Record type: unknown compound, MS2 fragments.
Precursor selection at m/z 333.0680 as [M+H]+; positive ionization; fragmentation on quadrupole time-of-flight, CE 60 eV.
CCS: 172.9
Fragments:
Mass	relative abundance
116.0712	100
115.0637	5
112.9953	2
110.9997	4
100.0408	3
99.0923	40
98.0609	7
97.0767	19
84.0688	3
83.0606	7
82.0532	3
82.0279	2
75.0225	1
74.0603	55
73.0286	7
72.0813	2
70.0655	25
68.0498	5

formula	C13H17ClN2O4S
smiles	N1(CCC(=O)O)CCN(S(=O)(=O)c2ccccc2Cl)CC1
